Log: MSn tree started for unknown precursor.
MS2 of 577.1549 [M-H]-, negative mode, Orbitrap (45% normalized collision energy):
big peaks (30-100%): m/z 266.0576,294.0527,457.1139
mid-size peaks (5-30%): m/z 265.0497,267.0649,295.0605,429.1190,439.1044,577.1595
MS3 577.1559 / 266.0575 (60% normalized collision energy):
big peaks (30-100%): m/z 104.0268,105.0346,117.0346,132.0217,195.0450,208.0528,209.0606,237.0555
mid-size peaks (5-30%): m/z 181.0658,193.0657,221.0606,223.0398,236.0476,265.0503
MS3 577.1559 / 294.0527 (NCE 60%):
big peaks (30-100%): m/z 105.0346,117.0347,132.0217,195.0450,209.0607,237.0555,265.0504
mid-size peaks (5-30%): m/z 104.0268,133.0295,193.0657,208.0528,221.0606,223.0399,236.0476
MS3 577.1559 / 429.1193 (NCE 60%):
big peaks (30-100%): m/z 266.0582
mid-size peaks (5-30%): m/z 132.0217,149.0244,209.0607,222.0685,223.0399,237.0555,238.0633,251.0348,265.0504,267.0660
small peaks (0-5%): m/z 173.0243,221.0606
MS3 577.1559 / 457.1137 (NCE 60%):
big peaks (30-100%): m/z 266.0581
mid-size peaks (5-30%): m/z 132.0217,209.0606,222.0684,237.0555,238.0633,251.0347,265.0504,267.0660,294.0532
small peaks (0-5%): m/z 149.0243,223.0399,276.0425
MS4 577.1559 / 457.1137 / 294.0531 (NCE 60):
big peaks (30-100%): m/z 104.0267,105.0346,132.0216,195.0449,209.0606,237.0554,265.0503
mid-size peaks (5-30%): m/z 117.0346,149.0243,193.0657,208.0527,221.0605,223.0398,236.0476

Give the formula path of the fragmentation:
C27H29O14-, minus C11H19O10 gives C16H10O4-
C27H29O14-, minus C10H19O9 gives C17H10O5-
C27H29O14-, minus C5H8O5 gives C22H21O9-
C27H29O14-, minus C4H8O4 gives C23H21O10-, minus C6H11O5 gives C17H10O5-
FORMULA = C27H30O14
CLASS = Phenylpropanoids and polyketides / Isoflavonoids
SMILES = O=c1c(-c2ccc(OC3OC(CO)C(O)C(O)C3O)cc2)coc2c(C3OC(CO)C(O)C(O)C3O)c(O)ccc12
